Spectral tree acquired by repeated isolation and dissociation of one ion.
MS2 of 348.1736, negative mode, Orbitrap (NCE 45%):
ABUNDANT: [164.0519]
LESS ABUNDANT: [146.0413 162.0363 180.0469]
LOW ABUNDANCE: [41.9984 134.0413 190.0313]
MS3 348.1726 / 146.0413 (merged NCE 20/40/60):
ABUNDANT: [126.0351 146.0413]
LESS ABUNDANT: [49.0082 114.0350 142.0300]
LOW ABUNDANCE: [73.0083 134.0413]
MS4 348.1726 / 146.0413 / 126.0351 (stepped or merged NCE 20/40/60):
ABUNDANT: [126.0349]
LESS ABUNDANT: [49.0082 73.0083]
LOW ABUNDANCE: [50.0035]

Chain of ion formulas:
C18H23FN3O3-, minus C9H18N2O3 gives C9H5FN-, minus FH gives C9H4N-
ADDUCT	[M-H]-
FORMULA	C18H24FN3O3
SMILES	CC1(C)CN(CCNC(=O)C2CC(=O)Nc3cc(F)ccc32)CCO1
